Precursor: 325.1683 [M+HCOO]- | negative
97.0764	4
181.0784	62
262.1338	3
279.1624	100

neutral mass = 280.1699
formula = C14H21FN4O
neutral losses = CH2O2 (formic acid from the adduct) to 279.1624
groups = amide; guanidine; benzene ring; aryl fluoride
smiles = CC(C)CNC(N)=NCCNC(=O)c1ccc(F)cc1
instrument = Bruker timsTOF Pro 2
collision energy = 20 eV
ccs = 180.2
